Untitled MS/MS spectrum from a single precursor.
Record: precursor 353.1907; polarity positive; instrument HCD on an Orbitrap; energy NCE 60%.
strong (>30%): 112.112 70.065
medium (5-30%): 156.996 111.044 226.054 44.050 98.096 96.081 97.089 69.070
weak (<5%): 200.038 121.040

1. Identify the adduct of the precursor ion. [M+H]+
2. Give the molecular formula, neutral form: C18H28N2O3S
3. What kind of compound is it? Benzenesulfonamides
4. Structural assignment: CC1CCN(CCC2CCCN2S(=O)(=O)c2cccc(O)c2)CC1
